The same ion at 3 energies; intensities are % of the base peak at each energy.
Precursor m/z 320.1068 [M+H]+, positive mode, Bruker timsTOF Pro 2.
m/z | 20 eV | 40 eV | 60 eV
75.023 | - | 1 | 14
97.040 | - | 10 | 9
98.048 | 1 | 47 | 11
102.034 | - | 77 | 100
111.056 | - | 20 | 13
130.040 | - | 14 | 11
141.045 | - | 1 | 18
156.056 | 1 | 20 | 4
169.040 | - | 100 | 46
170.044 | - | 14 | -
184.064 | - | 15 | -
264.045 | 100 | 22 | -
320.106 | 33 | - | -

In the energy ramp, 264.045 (C11H10N3O3S+) starts as the base peak and 102.034 (C7H4N+) ends as it.
What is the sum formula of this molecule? C15H17N3O3S. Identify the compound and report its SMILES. Cc1cc(N(CC(C)C)S(=O)(=O)c2cccc(C#N)c2)no1.
